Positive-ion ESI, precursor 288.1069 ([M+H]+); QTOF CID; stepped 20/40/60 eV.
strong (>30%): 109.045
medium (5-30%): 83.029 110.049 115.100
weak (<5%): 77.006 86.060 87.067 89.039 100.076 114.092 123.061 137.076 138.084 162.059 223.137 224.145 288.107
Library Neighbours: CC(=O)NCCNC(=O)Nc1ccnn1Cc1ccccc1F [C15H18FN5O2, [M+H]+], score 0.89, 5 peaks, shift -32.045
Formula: C13H18FNO3S
Fragments: 162.059 C6H12NO2S+, 115.100 C6H13NO+, 109.045 C7H6F+, 86.060 C4H8NO+, 77.006 C2H5OS+
Groups: amide; sulfone; benzene ring; aryl fluoride
Smiles: CCCNC(=O)C(C)S(=O)(=O)Cc1cccc(F)c1
